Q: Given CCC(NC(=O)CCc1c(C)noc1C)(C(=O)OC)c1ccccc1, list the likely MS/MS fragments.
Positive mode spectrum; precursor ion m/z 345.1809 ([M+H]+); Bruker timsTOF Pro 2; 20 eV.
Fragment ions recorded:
strong (>30%): 121.065 134.097 169.098 177.092
medium (5-30%): 149.097 194.118 285.160 345.181
Ion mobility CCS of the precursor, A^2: 177.5
